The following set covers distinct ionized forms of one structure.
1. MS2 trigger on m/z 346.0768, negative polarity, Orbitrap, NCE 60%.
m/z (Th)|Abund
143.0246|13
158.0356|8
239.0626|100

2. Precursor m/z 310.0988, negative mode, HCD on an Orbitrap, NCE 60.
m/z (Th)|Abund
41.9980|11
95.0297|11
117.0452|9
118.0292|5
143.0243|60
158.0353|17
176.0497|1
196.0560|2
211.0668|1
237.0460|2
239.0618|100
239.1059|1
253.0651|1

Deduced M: 311.1074 from 346.0768 as [M+Cl]-, 311.1061 from 310.0988 as [M-H]-.
formula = C17H14FN3O2
fragments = from the [M-H]- precursor, 158.0353 C8H4N3O-, 143.0243 C8H3N2O-, 117.0452 C7H5N2-, 95.0297 C6H4F-, 41.9980 CNO-
smiles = CCc1nnc(-c2ccc(NC(=O)c3ccc(F)cc3)cc2)o1
